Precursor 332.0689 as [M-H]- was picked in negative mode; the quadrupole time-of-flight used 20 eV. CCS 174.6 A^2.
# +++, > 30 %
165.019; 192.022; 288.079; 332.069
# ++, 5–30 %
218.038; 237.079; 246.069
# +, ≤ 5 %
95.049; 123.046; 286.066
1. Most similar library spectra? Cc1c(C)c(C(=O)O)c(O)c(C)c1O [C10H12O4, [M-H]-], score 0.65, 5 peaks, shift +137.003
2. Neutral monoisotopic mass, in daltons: 333.0768
3. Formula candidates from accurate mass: C17H16ClNO4 (-1.8 ppm), C19H12FN3S (+7.7 ppm), C8H21ClN5O3PS (-8.9 ppm); 81 CHNOPSFCl formulas within 10 ppm
4. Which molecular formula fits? C17H16ClNO4
5. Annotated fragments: 288.079 C16H15ClNO2-; 192.022 C10H7ClNO-; 165.019 C8H5O4-
6. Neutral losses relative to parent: CO2 (carbon dioxide) to 288.079
7. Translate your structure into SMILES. Cc1coc(CC(=O)O)c1C(=O)N1CCc2cc(Cl)ccc2C1
8. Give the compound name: 2-[3-(6-chloro-1,2,3,4-tetrahydroisoquinoline-2-carbonyl)-4-methylfuran-2-yl]acetic acid
